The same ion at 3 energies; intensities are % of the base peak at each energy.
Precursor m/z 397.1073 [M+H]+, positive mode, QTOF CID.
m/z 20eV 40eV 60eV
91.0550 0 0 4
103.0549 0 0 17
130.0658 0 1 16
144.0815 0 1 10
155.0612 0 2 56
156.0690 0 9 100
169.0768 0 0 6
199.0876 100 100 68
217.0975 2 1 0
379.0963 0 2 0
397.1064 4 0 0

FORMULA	C20H17ClN4O3
SMILES	Cc1ccc(-n2nc(C(=O)Nc3cc4c(cc3Cl)NC(=O)CO4)cc2C)cc1
